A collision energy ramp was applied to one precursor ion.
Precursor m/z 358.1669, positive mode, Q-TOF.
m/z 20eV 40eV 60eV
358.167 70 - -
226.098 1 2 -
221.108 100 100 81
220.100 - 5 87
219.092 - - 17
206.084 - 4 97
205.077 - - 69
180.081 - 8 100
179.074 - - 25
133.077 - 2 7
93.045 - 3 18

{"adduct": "[M+H]+", "fragments": "221.108 C15H13N2+, 220.100 C15H12N2+, 219.092 C15H11N2+, 206.084 C14H10N2+, 205.077 C14H9N2+, 93.045 C5H5N2+", "formula": "C21H19N5O", "name": "2-methyl-N-[(1-methyl-1H-1,3-benzodiazol-2-yl)(phenyl)methyl]pyrimidine-4-carboxamide", "smiles": "Cc1nccc(C(=O)NC(c2ccccc2)c2nc3ccccc3n2C)n1"}
